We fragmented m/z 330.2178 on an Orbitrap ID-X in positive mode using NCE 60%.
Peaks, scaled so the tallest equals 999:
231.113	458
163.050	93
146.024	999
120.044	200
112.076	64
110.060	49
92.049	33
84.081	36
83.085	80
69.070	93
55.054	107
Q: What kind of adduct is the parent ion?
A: [M+H]+
Q: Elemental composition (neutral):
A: C19H27N3O2
Q: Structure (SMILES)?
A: O=C(Nc1cccc(C(=O)N2CCCCC2)c1)NC1CCCCC1
Q: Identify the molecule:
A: N-cyclohexyl-N'-[3-(1-piperidinylcarbonyl)phenyl]urea
